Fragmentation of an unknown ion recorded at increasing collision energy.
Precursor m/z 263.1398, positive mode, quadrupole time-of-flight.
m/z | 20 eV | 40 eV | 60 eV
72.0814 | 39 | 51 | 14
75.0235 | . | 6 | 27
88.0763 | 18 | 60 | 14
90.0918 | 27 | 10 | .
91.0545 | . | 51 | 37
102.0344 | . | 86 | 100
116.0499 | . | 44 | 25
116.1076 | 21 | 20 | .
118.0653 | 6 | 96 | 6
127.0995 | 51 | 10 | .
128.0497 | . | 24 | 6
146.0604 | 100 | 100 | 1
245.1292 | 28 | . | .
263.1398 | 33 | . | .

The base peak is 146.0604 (C9H8NO+) when the collision energy is low and 102.0344 (C7H4N+) when it is high.
ADDUCT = [M+H]+
FORMULA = C14H18N2O3
SMILES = CC(Oc1cccc(C#N)c1)C(=O)N(C)C(C)CO
